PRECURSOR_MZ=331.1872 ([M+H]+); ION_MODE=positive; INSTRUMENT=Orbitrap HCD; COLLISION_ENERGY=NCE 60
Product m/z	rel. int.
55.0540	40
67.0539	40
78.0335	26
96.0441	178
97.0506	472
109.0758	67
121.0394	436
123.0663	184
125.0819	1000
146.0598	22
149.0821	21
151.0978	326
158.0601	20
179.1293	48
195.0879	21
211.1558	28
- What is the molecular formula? C16H22N6O2
- Functional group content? amide; methoxy; pyridine; piperidine
- Proposed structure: CCn1c(C(=O)Nc2ccccn2)nnc1N1CCC(OC)CC1
